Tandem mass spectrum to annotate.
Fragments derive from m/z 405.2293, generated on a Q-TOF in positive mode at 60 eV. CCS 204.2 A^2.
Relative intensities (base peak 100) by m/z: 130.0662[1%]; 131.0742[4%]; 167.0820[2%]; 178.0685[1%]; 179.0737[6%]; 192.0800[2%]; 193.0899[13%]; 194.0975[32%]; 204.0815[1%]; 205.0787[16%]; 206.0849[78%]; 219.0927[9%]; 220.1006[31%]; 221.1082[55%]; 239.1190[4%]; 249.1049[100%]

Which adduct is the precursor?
[M+H]+
Formula, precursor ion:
C24H29N4O2+
Assign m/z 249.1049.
C16H13N2O+
What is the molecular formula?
C24H28N4O2
Can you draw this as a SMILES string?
Cc1ccc(C)c(-n2cnc3cc(C(=O)N4CCCC(CCC(N)=O)C4)ccc32)c1
